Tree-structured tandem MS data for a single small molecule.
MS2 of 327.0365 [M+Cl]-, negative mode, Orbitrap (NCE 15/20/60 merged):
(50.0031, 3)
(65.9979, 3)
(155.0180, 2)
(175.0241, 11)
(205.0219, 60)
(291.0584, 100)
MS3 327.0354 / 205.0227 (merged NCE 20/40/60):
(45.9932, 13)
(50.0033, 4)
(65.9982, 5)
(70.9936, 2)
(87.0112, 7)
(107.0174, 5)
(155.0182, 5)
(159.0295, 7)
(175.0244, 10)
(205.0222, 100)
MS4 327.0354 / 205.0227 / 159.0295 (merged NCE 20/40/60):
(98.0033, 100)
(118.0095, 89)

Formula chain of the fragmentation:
C11H11ClF3N2O4-, minus C4H7ClO2 gives C7H4F3N2O2-, minus NO2 gives C7H4F3N-
What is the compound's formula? C11H11F3N2O4
What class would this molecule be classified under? Benzene and substituted derivatives / Trifluoromethylbenzenes
What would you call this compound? Hydroxyflutamide
Write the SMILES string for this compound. CC(C)(O)C(=O)Nc1ccc([N+](=O)[O-])c(C(F)(F)F)c1
